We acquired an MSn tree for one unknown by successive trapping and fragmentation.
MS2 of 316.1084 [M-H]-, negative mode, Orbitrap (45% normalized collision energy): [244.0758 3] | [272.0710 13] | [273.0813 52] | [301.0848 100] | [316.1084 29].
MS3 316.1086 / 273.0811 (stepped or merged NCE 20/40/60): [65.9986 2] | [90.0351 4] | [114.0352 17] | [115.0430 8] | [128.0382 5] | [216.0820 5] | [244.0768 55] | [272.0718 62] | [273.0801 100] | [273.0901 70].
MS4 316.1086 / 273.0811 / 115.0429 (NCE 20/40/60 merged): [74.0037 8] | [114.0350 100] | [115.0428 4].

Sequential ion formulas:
C19H14N3O2-, minus CH3N2 gives C18H11NO2-
Elemental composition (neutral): C19H15N3O2
SMILES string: COc1cccc(-c2cc3nc(-c4ccccc4)cc(=O)n3[nH]2)c1
